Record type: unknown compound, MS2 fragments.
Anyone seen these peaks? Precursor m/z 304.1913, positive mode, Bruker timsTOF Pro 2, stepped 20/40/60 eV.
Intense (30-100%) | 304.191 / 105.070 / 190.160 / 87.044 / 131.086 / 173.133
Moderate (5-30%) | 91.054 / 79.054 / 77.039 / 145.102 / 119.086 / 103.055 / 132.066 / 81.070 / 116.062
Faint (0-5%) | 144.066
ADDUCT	[M+H]+
PRECURSOR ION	C18H26NO3+
FORMULA	C18H25NO3
SMILES	Cc1cccc(C2CCCCCN2C(=O)C2COCCO2)c1
NAME	1-(1,4-dioxane-2-carbonyl)-2-(3-methylphenyl)azepane
